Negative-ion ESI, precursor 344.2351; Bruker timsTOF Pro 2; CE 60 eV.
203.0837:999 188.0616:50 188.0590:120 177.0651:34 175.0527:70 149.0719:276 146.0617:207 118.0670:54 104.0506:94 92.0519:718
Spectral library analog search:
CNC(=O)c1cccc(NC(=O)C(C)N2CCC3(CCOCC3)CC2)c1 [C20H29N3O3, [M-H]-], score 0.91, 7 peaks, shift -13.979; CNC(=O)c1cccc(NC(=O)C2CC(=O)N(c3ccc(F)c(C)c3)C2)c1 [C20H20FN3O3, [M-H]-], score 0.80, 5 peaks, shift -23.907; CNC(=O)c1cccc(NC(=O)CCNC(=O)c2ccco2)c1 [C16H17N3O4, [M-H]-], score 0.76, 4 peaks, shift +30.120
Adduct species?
[M-H]-
Give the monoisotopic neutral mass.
345.2416
What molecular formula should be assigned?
C20H31N3O2
Any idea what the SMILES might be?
CNC(=O)c1cccc(NC(=O)C(C)N2CCCC(C(C)C)CC2)c1
